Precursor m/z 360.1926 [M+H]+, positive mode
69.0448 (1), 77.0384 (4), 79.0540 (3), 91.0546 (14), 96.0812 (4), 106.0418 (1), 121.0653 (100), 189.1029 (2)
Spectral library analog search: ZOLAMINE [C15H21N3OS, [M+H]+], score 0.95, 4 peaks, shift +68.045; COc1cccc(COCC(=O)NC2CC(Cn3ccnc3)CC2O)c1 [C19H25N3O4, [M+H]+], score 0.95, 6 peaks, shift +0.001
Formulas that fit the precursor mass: C19H31ClFNS (+1.0 ppm), C19H25N3O4 (+2.3 ppm), C24H25NO2 (-8.9 ppm); 49 CHNOPSFCl formulas within 10 ppm
Deduce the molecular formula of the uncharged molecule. C19H25N3O4
Label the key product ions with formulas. 121.0653 C8H9O+; 96.0812 C6H10N+; 91.0546 C7H7+; 77.0384 C6H5+
Are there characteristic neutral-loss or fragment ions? 91.0546 = benzyl/tropylium, 77.0384 = phenyl
What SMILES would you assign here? COc1cccc(COCC(=O)NC2CC(Cn3cccn3)CC2O)c1
Instrument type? Bruker timsTOF Pro 2
Which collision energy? 40 eV
Collision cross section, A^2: 184.0
